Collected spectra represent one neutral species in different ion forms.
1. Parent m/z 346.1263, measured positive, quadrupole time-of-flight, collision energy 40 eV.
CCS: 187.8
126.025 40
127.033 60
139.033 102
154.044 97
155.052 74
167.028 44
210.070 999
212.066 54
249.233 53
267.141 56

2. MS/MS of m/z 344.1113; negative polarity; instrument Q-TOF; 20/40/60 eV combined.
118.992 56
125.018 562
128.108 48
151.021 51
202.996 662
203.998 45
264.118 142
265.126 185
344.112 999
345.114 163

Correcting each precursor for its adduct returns 345.1190 from 346.1263 as [M+H]+, 345.1186 from 344.1113 as [M-H]-.
{"formula": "C14H23N3O3S2", "fragments": "from the [M-H]- precursor, 265.126 C13H19N3OS-; 264.118 C13H18N3OS-; 128.108 C7H14NO-; 125.018 C5H5N2S-", "smiles": "CC(C(=O)N1CCc2nc(NS(C)(=O)=O)sc2C1)C(C)(C)C"}
